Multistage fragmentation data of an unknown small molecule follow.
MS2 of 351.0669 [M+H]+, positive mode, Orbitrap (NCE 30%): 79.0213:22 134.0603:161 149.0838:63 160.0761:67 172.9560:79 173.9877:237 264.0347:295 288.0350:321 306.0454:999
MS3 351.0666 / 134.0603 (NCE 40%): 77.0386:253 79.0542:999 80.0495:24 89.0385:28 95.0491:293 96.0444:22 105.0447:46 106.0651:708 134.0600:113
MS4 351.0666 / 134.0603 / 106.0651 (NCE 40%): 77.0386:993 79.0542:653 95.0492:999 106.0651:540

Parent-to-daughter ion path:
C17H17Cl2N2O2+, minus C9H9Cl2NO gives C8H8NO+, minus CO gives C7H8N+
formula	C17H16Cl2N2O2
name	loviride
smiles	C(Nc1cc(C)ccc1C(C)=O)(C(N)=O)c1c(Cl)cccc1Cl
